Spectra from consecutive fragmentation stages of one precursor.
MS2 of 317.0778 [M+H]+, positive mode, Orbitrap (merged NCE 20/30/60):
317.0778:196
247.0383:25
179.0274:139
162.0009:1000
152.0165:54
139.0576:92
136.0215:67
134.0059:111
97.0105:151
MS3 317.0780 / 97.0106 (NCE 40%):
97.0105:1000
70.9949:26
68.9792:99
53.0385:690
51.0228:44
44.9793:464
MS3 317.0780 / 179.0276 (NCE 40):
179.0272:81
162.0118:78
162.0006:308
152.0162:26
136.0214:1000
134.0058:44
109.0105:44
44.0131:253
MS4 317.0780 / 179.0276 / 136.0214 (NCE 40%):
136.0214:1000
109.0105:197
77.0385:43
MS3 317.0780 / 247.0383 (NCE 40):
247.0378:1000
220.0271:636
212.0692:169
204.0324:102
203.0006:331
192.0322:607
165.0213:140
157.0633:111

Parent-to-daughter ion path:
C16H17N2OS2+, minus C8H10S gives C8H7N2OS+, minus CHNO gives C7H6NS+
Q: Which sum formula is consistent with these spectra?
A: C16H16N2OS2
Q: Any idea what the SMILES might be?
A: CC(C)(CNC(=O)c1ccc2ncsc2c1)c1ccsc1
